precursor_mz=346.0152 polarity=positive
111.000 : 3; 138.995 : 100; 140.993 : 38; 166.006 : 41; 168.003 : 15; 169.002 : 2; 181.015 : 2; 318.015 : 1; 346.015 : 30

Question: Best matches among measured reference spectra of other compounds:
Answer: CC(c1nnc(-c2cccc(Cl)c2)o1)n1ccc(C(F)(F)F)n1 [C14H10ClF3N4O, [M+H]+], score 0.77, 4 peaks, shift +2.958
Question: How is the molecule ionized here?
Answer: [M+H-NH3]+
Question: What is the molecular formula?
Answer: C16H12Cl2N4O2
Question: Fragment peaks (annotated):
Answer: 166.006 C8H5ClNO+, 138.995 C7H4ClO+, 111.000 C6H4Cl+
Question: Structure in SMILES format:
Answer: NC(=O)c1ccc(Cl)cc1NCc1noc(-c2cccc(Cl)c2)n1
Question: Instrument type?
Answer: Bruker timsTOF Pro 2
Question: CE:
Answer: 20 eV
Question: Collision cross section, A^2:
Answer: 173.5
